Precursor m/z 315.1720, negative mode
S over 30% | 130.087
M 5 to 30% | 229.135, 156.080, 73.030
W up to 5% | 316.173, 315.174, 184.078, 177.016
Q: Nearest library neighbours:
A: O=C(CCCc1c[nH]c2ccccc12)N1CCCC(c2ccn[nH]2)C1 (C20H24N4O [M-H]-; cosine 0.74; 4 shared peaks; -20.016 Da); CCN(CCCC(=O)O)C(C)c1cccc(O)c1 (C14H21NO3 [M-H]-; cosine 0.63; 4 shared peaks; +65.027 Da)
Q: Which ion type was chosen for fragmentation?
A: [M-H]-
Q: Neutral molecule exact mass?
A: 316.1787
Q: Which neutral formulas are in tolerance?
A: C18H24N2O3 (+1.8 ppm), C16H29O4P (-3.4 ppm), C16H21FN6 (-6.0 ppm), C11H21FN8O2 (+6.7 ppm); 24 CHNOPSFCl formulas within 10 ppm
Q: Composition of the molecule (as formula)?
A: C18H24N2O3
Q: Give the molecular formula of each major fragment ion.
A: 229.135 C14H17N2O-; 184.078 C12H10NO-; 130.087 C6H12NO2-; 73.030 C3H5O2-
Q: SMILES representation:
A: CCc1cccc2c(CC(=O)N(CC)CC(C)C(=O)O)c[nH]c12
Q: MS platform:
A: Bruker timsTOF Pro 2
Q: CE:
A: stepped 20/40/60 eV
Q: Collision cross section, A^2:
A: 181.2
